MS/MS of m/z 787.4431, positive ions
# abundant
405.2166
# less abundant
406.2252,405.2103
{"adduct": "[2M+Na]+", "neutral_mass": "382.2256", "formula": "C23H30N2O3", "instrument": "Bruker timsTOF Pro 2", "collision_energy": "20 eV", "ccs": "278.4"}
